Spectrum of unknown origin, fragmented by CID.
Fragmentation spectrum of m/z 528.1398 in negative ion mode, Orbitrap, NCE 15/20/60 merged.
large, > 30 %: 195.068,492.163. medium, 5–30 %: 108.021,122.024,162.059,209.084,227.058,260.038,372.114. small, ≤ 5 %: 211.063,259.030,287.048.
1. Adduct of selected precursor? [M+Cl]-
2. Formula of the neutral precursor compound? C23H31N3O5S2
3. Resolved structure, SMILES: CCN(CC)S(=O)(=O)c1ccc(NC(=O)c2cccc(S(=O)(=O)N3CCC(C)CC3)c2)cc1
